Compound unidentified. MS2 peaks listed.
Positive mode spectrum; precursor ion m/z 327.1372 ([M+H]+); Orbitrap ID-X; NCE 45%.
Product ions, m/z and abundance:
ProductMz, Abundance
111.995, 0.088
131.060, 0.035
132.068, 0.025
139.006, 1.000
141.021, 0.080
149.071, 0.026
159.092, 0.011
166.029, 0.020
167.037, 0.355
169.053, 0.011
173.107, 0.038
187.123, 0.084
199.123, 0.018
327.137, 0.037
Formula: C18H19ClN4
Smiles: Clc1cnccc1N1CC(n2c(C(C)C)nc3ccccc32)C1
Name: 1-[1-(3-chloropyridin-4-yl)azetidin-3-yl]-2-(propan-2-yl)-1H-1,3-benzodiazole
